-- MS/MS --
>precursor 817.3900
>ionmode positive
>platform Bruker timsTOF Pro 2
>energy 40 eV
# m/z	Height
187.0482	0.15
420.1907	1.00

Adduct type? [2M+Na]+. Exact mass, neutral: 397.2002. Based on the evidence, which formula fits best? C22H27N3O4. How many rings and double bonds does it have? 11. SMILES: Cc1ccn(C)c(=O)c1NC(=O)N(Cc1ccc2c(c1)OCO2)C1CCCCC1.
